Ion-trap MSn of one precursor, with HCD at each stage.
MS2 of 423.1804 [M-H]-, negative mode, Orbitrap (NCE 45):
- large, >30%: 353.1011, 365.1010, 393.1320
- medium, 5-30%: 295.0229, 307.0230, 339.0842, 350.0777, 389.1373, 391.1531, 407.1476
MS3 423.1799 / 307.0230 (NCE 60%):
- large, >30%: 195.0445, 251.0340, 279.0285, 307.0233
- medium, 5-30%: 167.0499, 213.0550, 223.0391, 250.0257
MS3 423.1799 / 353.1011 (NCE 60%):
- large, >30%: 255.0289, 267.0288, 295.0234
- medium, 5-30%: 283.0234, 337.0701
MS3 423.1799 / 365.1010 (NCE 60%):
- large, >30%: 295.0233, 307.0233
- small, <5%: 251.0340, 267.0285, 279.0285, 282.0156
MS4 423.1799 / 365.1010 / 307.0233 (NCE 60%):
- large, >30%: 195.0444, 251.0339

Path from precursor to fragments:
C25H27O6-, minus C5H10 gives C20H17O6-
C25H27O6-, minus C4H10 gives C21H17O6-, minus C4H10 gives C17H7O6-
- Formula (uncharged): C25H28O6
- Proposed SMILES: Oc1cc2oc3cc(OC)c(CC=C(C)C)c(O)c3c(=O)c2c(CC=C(C)C)c1OC
- Name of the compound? beta-Mangostin
